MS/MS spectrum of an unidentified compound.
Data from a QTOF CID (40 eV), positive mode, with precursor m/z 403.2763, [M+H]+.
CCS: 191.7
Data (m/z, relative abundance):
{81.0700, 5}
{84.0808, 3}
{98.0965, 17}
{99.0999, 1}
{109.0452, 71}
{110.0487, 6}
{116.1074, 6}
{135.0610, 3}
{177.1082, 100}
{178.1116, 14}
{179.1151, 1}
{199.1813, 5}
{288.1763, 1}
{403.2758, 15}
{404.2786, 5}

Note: [M+H]+ assumed; M = 403.2763 - 1.0073 = 402.2690 Da.
Note: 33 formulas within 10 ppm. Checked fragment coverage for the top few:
C24H35FN2O2 +1.9 ppm, 96%
C17H32F2N8O +5.7 ppm, 89%
C20H31FN8 +8.6 ppm, 84%
Assigned: C24H35FN2O2; ppm error +1.9; rings + double bonds 8.
Top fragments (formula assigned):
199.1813 C11H23N2O+, loss of C13H13FO
177.1082 C12H14F+, loss of C12H22N2O2
116.1074 C6H14NO+, loss of C18H22FNO
109.0452 C7H6F+, loss of C17H30N2O2; fluorobenzyl
98.0965 C6H12N+, loss of C18H24FNO2
84.0808 C5H10N+, loss of C19H26FNO2; tetrahydropyridinium (piperidine type)
81.0700 C6H9+, loss of C18H27FN2O2
Annotated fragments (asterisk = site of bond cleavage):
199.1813 *N1CCC(OCCN2CCCC2)CC1
177.1082 *C1(c2ccc(F)cc2)CCCCC1
116.1074 *OCCN1CCCC1
98.0965 *CCN1CCCC1
Note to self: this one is O=C(N1CCC(OCCN2CCCC2)CC1)C1(c2ccc(F)cc2)CCCCC1, C24H35FN2O2.
